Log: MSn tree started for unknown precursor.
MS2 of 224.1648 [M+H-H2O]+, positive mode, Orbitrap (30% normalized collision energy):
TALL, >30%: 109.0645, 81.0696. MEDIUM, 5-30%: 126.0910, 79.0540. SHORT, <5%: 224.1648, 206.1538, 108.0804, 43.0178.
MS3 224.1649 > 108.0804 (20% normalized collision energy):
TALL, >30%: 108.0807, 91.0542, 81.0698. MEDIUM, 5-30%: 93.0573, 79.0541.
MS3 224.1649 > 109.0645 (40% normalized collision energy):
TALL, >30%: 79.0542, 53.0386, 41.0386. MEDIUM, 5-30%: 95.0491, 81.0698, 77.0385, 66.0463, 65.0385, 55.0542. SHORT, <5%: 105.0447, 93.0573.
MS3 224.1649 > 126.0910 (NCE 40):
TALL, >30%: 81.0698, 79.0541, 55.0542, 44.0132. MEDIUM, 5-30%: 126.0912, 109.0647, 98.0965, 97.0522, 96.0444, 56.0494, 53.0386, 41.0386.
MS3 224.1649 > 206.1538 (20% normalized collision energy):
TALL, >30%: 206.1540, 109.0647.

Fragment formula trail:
C13H22NO2+ -(C6H12O2)-> C7H10N+
C13H22NO2+ -(C6H13NO)-> C7H9O+
C13H22NO2+ -(C6H10O)-> C7H12NO+
C13H22NO2+ -(H2O)-> C13H20NO+
{"formula": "C13H23NO3", "smiles": "CC=CC=C(C)C(=O)NC(CO)C(C)(O)CC"}
